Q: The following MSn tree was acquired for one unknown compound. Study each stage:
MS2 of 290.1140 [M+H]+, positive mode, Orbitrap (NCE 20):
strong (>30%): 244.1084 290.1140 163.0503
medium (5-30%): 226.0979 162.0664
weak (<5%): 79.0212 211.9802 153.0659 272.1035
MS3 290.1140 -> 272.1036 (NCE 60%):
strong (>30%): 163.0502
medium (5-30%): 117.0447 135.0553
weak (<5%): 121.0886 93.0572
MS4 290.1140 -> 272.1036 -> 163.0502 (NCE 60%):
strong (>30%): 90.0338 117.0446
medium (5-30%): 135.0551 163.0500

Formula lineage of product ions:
C14H16N3O4+ -(H2O)-> C14H14N3O3+
Question: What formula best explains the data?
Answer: C14H15N3O4
Question: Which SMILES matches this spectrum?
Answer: O=C(NC1(C(=O)O)CCOCC1)c1cn2ccccc2n1
